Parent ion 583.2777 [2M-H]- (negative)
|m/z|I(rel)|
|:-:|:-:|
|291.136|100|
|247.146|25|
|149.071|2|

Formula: C15H20N2O4
Fragments: 291.136 C15H19N2O4-, 247.146 C14H19N2O2-
Smiles: O=C(NCc1ccc(C(=O)O)cc1)NC1CCCOCC1
Instrument: Bruker timsTOF Pro 2
Collision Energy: 20/40/60 eV combined
Ccs: 242.8
